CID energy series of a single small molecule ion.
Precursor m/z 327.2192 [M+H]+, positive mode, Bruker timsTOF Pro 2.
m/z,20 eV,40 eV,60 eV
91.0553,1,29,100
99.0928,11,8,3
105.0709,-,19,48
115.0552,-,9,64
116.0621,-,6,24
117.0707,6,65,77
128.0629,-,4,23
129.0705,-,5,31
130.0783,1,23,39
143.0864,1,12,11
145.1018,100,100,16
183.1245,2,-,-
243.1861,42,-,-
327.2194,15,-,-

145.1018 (C11H13+) is most intense at low collision energy but is overtaken by 91.0553 (C7H7+) at high collision energy.
Formula	C19H26N4O
Smiles	c1cccc(C2CC2(C)CN2CCN(C)C(c3nc(C)no3)C2)c1
